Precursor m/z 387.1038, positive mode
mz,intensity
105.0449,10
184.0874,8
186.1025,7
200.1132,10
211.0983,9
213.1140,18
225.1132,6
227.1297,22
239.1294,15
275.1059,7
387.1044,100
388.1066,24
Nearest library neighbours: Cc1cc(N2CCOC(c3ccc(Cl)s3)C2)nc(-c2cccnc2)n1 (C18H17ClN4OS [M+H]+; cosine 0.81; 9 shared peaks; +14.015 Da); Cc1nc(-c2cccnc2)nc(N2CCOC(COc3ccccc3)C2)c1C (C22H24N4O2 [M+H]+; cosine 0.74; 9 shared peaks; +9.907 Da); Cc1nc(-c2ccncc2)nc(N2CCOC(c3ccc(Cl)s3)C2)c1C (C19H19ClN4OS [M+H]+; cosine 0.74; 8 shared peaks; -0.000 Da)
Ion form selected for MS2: [M+H]+
Neutral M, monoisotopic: 386.0968
From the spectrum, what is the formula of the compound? C19H19ClN4OS
Write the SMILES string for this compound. Cc1nc(-c2cccnc2)nc(N2CCOC(c3ccc(Cl)s3)C2)c1C
MS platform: Bruker timsTOF Pro 2
Energy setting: stepped 20/40/60 eV
CCS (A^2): 190.4
